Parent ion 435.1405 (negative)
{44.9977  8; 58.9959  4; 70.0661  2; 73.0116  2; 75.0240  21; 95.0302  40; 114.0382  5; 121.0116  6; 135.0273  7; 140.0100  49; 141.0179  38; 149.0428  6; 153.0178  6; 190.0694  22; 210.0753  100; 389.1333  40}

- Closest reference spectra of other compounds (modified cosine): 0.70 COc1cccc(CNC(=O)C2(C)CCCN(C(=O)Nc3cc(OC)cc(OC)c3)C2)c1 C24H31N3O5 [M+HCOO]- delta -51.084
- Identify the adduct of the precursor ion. [M+HCOO]-
- Which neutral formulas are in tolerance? C20H21ClF2N4 (0.0 ppm), C25H20F2O2 (-2.2 ppm), C20H23FN2O3S (+2.4 ppm), C21H16F2N6 (+4.7 ppm); 69 CHNOPSFCl formulas within 5 ppm
- Molecular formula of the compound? C20H23FN2O3S
- Which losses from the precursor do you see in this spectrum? CH2O2 (formic acid from the adduct) to 389.1333
- Which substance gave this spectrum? N-(3,4-dimethoxyphenyl)-7-(2-fluorophenyl)-1,4-thiazepane-4-carboxamide
- Which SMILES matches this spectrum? COc1ccc(NC(=O)N2CCSC(c3ccccc3F)CC2)cc1OC
- Instrument: Orbitrap ID-X, MSn scans merged into one pseudo-MS2
- CE: stepped or merged NCE 15/20/40/60
